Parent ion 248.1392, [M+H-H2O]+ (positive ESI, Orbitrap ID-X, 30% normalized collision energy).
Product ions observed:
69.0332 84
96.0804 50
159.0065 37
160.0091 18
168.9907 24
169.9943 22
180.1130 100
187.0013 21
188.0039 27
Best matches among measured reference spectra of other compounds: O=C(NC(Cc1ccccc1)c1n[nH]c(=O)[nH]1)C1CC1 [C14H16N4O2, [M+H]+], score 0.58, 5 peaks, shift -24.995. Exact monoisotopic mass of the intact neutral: 265.1426. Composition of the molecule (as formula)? C13H19N3O3. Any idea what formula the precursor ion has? C13H18N3O2+. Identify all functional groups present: amide; alcohol; piperidine. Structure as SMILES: Cc1noc(CC2(O)CCCN(C(=O)C3CC3)C2)n1.
